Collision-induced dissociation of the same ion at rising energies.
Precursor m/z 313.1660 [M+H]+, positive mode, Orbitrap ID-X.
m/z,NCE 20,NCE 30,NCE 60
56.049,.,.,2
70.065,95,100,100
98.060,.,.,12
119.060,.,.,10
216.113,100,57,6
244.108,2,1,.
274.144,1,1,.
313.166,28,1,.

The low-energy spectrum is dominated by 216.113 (C12H14N3O+), the high-energy spectrum by 70.065 (C4H8N+).
Key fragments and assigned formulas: 216.113 C12H14N3O+; 98.060 C5H8NO+; 70.065 C4H8N+
Molecular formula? C17H20N4O2
Elucidated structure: CCc1cc(=O)nc(-c2cccc(NC(=O)C3CCCN3)c2)[nH]1
Which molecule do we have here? N-[3-(4-ethyl-6-oxo-1,6-dihydropyrimidin-2-yl)phenyl]pyrrolidine-2-carboxamide
